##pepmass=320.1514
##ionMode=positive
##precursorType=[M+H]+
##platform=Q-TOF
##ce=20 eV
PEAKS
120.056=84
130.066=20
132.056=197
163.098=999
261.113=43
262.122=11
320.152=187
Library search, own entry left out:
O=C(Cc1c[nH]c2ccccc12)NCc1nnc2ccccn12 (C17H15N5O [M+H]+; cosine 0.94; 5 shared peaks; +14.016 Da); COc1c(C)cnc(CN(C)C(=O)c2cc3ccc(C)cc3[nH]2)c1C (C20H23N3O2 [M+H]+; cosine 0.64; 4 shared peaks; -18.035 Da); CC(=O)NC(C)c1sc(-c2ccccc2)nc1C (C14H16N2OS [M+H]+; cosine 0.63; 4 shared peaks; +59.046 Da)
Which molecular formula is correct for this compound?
C18H17N5O
Structural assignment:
CN(Cc1nnc2ccccn12)C(=O)Cc1c[nH]c2ccccc12
